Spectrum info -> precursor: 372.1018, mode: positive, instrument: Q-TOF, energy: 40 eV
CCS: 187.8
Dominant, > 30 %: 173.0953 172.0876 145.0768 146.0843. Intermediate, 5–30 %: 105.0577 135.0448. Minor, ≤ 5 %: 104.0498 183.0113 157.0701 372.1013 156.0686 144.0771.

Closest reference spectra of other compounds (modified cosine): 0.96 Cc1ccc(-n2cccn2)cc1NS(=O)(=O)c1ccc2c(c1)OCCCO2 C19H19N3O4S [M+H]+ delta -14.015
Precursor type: [M+H]+
Candidate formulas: C12H23Cl2N5O2S (-1.2 ppm), C18H17N3O4S (+1.5 ppm), C11H11F6N7O (+4.3 ppm), C15H21N3O4S2 (-7.6 ppm); 123 CHNOPSFCl formulas within 10 ppm
Chemical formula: C18H17N3O4S
Rings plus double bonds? 12
Identify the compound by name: N-[2-methyl-5-(1H-pyrazol-1-yl)phenyl]-2,3-dihydro-1,4-benzodioxine-6-sulfonamide
Identify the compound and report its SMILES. Cc1ccc(-n2cccn2)cc1NS(=O)(=O)c1ccc2c(c1)OCCO2
